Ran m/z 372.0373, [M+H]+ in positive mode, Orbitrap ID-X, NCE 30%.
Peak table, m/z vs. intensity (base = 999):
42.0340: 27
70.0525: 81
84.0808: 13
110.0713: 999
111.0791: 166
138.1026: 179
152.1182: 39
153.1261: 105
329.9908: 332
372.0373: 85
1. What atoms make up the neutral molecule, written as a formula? C14H18BrN3O2S
2. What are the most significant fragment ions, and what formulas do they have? 329.9908 C11H13BrN3O2S+; 153.1261 C8H15N3+; 152.1182 C8H14N3+; 138.1026 C7H12N3+; 111.0791 C5H9N3+; 110.0713 C5H8N3+
3. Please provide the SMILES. Cc1nn(C(C)C)c(C)c1NS(=O)(=O)c1ccc(Br)cc1
